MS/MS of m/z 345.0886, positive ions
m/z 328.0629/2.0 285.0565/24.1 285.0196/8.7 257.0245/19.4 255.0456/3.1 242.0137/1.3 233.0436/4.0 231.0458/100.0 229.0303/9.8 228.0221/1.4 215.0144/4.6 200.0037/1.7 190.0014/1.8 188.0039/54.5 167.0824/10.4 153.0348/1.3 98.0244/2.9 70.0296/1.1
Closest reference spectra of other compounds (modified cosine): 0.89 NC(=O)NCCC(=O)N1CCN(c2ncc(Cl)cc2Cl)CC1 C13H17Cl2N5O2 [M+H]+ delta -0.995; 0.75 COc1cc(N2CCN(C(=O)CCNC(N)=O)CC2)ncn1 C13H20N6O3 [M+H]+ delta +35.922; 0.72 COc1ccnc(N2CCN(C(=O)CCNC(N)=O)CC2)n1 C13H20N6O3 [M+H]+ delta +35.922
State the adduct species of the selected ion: [M+H]+
If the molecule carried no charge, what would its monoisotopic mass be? 344.0807
Elemental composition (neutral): C14H18Cl2N4O2
Best-matching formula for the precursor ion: C14H19Cl2N4O2+
Fragment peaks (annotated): 285.0565 C13H15Cl2N2O+; 231.0458 C10H13Cl2N2+; 188.0039 C8H8Cl2N+
Structure, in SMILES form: NC(=O)NCCC(=O)N1CCN(c2c(Cl)cccc2Cl)CC1
What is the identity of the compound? {3-[4-(2,6-dichlorophenyl)piperazin-1-yl]-3-oxopropyl}urea
Instrument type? Bruker timsTOF Pro 2
CE: 40 eV
Collision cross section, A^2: 179.6
